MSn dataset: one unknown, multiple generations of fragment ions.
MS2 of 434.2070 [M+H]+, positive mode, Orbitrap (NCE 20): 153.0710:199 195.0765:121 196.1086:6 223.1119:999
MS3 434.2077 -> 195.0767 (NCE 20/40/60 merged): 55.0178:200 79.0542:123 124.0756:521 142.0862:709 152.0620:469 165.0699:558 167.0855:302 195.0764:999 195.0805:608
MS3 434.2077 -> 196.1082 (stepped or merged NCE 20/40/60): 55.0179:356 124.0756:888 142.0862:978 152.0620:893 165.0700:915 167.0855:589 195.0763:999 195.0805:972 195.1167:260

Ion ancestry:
C25H28N3O4+ -(C16H17NO)-> C9H11N2O3+
C25H28N3O4+ -(C16H14O2)-> C9H14N3O2+
Elemental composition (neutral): C25H27N3O4
Structure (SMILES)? CC1Cc2cc(-c3ccc(CNC(=O)C4CCC5(CC4)NC(=O)NC5=O)cc3)ccc2O1
